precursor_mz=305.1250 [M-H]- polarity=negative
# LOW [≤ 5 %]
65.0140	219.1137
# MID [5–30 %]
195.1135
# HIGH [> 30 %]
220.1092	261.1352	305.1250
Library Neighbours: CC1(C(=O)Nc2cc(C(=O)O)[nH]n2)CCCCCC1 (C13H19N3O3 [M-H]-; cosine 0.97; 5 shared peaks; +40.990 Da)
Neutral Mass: 306.1328
Formula: C14H18N4O4
Precursor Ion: C14H17N4O4-
Groups: carboxylic acid; amide; lactam; pyrazole
Smiles: O=C(O)c1cc(NC(=O)C2CC(=O)N(C3CCCC3)C2)[nH]n1
Name: 5-(1-cyclopentyl-5-oxopyrrolidine-3-amido)-1H-pyrazole-3-carboxylic acid
Instrument: Bruker timsTOF Pro 2
Collision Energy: 20 eV
Ccs: 190.6
